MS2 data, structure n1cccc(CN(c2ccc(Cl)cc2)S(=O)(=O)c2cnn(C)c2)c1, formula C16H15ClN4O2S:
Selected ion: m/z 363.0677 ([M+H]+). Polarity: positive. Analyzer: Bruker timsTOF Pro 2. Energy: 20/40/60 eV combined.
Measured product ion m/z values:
over 30%: 217.053 [C12H10ClN2+], 218.060, 363.068 [C16H16ClN4O2S+] | 5 to 30%: 107.061 [C6H7N2+], 181.076 [C12H9N2+], 182.084 [C12H10N2+]
CCS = 185.7
